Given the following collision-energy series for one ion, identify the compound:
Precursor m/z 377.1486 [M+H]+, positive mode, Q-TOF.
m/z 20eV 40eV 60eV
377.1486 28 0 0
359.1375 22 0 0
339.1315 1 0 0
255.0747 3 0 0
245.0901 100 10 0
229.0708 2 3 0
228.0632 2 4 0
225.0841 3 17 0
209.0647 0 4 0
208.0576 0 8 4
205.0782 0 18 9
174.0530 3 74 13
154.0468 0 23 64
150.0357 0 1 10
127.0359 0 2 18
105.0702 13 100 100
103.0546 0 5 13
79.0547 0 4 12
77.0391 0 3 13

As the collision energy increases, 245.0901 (C11H12F3N2O+) gives way to 105.0702 (C8H9+) as the dominant ion.
Note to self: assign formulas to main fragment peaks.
359.1375 C20H18F3N2O+, 245.0901 C11H12F3N2O+, 174.0530 C8H7F3N+, 154.0468 C8H6F2N+, 127.0359 C7H5F2+, 105.0702 C8H9+, 103.0546 C8H7+, 79.0547 C6H7+
Neutral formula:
C20H19F3N2O2
Annotation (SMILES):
CC(C(=O)NC1CCN(c2ccccc2C(F)(F)F)C1=O)c1ccccc1
